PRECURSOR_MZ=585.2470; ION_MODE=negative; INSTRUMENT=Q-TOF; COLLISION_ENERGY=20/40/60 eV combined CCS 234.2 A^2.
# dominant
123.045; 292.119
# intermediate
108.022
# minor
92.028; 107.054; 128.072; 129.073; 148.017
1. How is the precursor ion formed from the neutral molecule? [2M-H]-
2. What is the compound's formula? C15H19NO5
3. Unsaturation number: 7
4. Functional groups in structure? carboxylic acid, amide, methoxy, benzene ring, pyrrolidine
5. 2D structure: COc1cccc(OCC(=O)N2CCCC2(C)C(=O)O)c1
